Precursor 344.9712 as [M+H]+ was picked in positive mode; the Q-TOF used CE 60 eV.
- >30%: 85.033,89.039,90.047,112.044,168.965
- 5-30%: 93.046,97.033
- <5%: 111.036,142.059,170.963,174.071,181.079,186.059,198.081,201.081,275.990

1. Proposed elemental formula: C12H10BrFN2O2S
2. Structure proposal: Cc1cc(Br)cc(S(=O)(=O)Nc2ccncc2F)c1
